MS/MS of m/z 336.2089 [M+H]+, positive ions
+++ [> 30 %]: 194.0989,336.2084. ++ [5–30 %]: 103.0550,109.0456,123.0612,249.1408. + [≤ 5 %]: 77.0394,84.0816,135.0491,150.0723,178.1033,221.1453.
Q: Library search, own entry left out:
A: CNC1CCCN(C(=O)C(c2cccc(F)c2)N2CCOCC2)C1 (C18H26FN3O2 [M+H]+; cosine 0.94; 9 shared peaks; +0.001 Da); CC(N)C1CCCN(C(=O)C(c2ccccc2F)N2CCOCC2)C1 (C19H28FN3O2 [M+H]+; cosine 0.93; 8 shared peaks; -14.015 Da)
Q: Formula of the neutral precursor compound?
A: C18H26FN3O2
Q: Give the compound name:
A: 2-(2-fluorophenyl)-1-[3-(methylamino)piperidin-1-yl]-2-(morpholin-4-yl)ethan-1-one
Q: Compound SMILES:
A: CNC1CCCN(C(=O)C(c2ccccc2F)N2CCOCC2)C1
Q: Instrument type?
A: Bruker timsTOF Pro 2
Q: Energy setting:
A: 20/40/60 eV combined
Q: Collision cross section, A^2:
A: 175.3
